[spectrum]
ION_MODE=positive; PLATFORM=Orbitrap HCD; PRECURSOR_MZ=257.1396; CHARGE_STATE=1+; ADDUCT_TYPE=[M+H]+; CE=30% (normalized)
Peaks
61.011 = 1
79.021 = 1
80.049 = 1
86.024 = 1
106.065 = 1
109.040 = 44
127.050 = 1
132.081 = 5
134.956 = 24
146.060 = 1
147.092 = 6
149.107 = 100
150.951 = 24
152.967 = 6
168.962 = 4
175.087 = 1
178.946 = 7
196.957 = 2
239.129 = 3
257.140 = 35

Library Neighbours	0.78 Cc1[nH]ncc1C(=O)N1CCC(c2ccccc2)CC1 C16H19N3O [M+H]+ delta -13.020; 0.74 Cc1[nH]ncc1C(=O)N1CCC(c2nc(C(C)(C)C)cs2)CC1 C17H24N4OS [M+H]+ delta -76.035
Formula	C14H16N4O
Fragments	239.129 C14H15N4+, 149.107 C9H13N2+, 147.092 C9H11N2+, 132.081 C9H10N+, 109.040 C5H5N2O+
Neutral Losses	H2O (water) to 239.129
Smiles	Cc1[nH]ncc1C(=O)N1CCCC1c1cccnc1
